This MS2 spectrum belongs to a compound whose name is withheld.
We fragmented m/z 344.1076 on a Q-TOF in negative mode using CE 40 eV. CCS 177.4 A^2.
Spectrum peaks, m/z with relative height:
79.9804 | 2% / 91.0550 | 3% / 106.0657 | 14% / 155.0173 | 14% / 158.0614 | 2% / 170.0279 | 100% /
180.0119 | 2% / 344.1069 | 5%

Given [M-H]-, one obtains M = 344.1076 + 1.0073 = 345.1149 Da.
70 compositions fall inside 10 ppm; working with C17H19N3O3S (+0.5 ppm; RDBE 10).
Fragment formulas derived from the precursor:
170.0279 C7H8NO2S-, loss of C10H10N2O
155.0173 C7H7O2S-, loss of C10H11N3O
106.0657 C7H8N-, loss of C10H10N2O3S
Fragment-to-structure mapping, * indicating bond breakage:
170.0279 *NS(=O)(=O)c1ccccc1C
155.0173 *S(=O)(=O)c1ccccc1C
What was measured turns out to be Cc1ccccc1S(=O)(=O)NC1CC(=O)N(C)C1c1cccnc1, i.e. C17H19N3O3S.
